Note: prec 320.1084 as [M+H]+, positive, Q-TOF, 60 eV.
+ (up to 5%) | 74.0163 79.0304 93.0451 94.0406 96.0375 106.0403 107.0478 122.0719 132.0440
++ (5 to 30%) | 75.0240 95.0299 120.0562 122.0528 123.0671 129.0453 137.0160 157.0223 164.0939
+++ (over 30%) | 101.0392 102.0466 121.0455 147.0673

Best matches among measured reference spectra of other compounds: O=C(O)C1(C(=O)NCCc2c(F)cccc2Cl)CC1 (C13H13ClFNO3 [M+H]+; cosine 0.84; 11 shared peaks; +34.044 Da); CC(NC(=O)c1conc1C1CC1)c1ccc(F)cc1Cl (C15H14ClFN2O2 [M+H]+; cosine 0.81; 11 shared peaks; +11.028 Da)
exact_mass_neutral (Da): 319.1000
Which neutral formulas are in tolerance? C15H17F4NS (-2.1 ppm), C15H15ClFN5 (+3.5 ppm), C15H17N3O3S (+6.5 ppm), C10H24Cl2N3O2P (+8.8 ppm), C11H17F4NO5 (-9.9 ppm); 60 CHNOPSFCl formulas within 10 ppm
Which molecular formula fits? C15H15ClFN5
Interpret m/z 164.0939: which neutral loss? C8H6ClF
Translate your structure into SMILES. Cc1nc(NC(C)c2ccc(F)cc2Cl)c2cnn(C)c2n1
